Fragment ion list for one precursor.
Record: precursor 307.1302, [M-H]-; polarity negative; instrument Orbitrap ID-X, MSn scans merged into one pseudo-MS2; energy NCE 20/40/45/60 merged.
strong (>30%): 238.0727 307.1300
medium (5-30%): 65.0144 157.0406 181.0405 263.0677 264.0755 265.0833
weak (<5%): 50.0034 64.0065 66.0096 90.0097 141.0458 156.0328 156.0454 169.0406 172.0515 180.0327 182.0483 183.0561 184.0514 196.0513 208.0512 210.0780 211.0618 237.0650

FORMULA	C16H16N6O
SMILES	n1cnc(N)c2c(-c3cc4cc(O)ccc4[nH]3)nn(C(C)C)c12
